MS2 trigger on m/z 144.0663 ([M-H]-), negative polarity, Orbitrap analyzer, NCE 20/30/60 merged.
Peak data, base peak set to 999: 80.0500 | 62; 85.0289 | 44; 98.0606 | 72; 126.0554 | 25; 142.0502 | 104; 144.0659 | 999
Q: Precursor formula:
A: C6H10NO3-
Q: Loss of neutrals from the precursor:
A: CH2O2 (formic acid (or H2O + CO)) to 98.0606
Q: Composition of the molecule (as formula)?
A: C6H11NO3
Q: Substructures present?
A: carboxylic acid; alcohol; secondary amine; pyrrolidine
Q: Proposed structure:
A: CC1(C(=O)O)CC(O)CN1
Q: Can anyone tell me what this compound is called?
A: 4-Hydroxy-2-methylpyrrolidine-2-carboxylic acid
